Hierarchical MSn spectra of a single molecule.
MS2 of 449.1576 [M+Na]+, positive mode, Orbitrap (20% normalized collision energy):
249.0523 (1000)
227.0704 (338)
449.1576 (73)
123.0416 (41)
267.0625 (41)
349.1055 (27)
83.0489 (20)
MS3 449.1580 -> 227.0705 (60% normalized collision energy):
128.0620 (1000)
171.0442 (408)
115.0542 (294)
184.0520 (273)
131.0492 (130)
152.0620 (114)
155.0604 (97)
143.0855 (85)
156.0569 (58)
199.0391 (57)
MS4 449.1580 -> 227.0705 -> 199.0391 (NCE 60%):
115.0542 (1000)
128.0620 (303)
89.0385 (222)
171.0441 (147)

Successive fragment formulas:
C24H26NaO7+ -(C10H15NaO4)-> C14H11O3+ -(C2H4)-> C12H7O3+
1. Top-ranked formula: C24H26O7
2. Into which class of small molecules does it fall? Coumarins and derivatives / Furanocoumarins
3. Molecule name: 3'-Angeloyloxy-4'-senecioyloxy-2',3'-dihydrooroselol
4. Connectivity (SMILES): O=c1ccc2ccc3c(c2o1)C(OC(=O)C(C)=CC)C(C(C)(C)OC(=O)C=C(C)C)O3
